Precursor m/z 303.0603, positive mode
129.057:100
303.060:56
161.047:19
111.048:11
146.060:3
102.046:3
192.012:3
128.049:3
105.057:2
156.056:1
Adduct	[M+H]+
Formula	C15H11FN2O2S
Smiles	O=S(=O)(Nc1cccc(F)c1)c1ccc2ncccc2c1
Instrument	Orbitrap ID-X
Collision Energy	stepped or merged NCE 20/45/60
